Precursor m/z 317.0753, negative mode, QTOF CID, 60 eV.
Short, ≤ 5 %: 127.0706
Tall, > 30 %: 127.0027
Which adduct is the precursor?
[M-H]-
Candidate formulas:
C13H13F3N2O4 (-0.5 ppm), C13H17Cl2FN4 (+3.6 ppm), C16H15FN2O2S (-3.9 ppm), C12H16F5O2P (+5.6 ppm); 76 CHNOPSFCl formulas within 10 ppm
State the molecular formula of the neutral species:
C16H15FN2O2S
Fragment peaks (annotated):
127.0027 C6H4FS-
How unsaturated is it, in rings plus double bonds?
10
Propose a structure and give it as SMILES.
NC(=O)c1cccc(NC(=O)CCSc2ccc(F)cc2)c1
Compound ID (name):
3-{3-[(4-fluorophenyl)sulfanyl]propanamido}benzamide
